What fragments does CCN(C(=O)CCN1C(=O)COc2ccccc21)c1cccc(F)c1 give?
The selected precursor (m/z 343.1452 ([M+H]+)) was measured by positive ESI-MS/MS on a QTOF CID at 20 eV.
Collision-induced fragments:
big peaks [> 30 %]	204.0663 [C11H10NO3+], 162.0559
small peaks [≤ 5 %]	343.1454 [C19H20FN2O3+], 134.0608
